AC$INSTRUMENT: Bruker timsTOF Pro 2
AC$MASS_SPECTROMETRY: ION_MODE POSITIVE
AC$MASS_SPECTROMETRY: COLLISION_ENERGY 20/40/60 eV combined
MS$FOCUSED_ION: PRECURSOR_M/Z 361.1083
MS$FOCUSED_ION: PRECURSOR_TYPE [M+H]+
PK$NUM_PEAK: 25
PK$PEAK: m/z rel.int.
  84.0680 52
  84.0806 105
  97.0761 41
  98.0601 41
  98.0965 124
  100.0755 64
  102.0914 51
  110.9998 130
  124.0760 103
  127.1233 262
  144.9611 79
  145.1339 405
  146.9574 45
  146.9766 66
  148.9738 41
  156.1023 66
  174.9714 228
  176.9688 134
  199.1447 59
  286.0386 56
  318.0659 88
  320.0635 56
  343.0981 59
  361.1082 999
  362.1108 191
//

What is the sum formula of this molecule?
C16H22Cl2N2O3
Annotation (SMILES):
CC(O)CN1CCN(C(=O)CCOc2ccc(Cl)cc2Cl)CC1
